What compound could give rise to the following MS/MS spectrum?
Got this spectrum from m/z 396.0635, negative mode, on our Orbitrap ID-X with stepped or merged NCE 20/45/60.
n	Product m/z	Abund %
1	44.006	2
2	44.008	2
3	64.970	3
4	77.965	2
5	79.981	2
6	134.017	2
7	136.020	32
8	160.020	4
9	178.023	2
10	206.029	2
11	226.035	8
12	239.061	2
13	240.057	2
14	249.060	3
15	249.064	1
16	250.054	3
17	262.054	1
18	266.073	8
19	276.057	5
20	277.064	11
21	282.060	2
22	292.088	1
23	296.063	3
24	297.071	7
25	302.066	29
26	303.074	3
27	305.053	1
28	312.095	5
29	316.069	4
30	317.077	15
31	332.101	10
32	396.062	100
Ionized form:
[M-H]-
Identify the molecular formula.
C17H14F3N3O3S
Structure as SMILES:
COc1ccc(-c2cc(C(F)F)nn2-c2ccc(S(N)(=O)=O)cc2)cc1F
Q: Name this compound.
Deracoxib
